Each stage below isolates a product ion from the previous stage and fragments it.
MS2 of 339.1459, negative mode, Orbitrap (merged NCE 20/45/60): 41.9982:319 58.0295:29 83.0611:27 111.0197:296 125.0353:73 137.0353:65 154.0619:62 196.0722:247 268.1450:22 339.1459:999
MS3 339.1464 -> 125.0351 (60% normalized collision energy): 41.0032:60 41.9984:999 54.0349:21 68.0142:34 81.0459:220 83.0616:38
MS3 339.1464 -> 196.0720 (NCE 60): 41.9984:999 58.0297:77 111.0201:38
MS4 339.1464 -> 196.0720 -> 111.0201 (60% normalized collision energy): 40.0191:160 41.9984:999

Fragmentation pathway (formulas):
C18H19N4O3- -(C13H14N2O)-> C5H5N2O2-
C18H19N4O3- -(C10H9N)-> C8H10N3O3- -(C4H7NO)-> C4H3N2O2-
ADDUCT: [M-H]-
FORMULA: C18H20N4O3
SMILES: O=C(CCc1c[nH]c2ccc(C)cc12)N1CCN2C(=O)NC(=O)C2C1
